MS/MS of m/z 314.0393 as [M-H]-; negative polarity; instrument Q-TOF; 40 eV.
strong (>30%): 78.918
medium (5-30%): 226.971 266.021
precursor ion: C13H17BrNO3-
diagnostic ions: 78.918 = bromide
formula: C13H18BrNO3
rdbe: 5
name: 5-bromo-N-(1,3-dihydroxy-2-methylpropan-2-yl)-2-ethylbenzamide
smiles: CCc1ccc(Br)cc1C(=O)NC(C)(CO)CO
